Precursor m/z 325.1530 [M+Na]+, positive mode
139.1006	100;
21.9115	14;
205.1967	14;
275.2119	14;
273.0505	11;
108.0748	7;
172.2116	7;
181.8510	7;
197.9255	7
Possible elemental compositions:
C12H25F3N2OS (-0.6 ppm), C17H22N2O3 (+2.4 ppm), C11H24F2N2O5 (-5.1 ppm), C12H23ClN6O (+5.3 ppm); 21 CHNOPSFCl formulas within 10 ppm
Proposed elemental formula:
C17H22N2O3
Detected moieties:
amide; benzene ring; piperidine
What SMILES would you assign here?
C1CN(C(=O)Cc2ccc3c(c2)CCO3)C(C(N)=O)CC1C
Which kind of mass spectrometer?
Bruker timsTOF Pro 2
CE:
60 eV
CCS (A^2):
175.8
